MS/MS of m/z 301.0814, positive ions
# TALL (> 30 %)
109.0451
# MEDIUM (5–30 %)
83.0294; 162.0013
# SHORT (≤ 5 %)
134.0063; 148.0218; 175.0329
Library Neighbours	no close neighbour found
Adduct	[M+H]+
Formula	C16H13FN2OS
Smiles	CN(Cc1cccc(F)c1)C(=O)c1ccc2ncsc2c1
Instrument	Bruker timsTOF Pro 2
Collision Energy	40 eV
Ccs	169.3
